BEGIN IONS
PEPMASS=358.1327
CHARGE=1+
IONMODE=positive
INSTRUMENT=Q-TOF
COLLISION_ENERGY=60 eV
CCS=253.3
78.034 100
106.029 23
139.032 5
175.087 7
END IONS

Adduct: [M+H]+
Formula: C19H20ClN3O2
Smiles: Cc1ccc(Cl)cc1CNC(=O)C1CCCN1C(=O)c1ccccn1
Name: (2S)-N-[(5-chloro-2-methylphenyl)methyl]-1-(pyridine-2-carbonyl)pyrrolidine-2-carboxamide
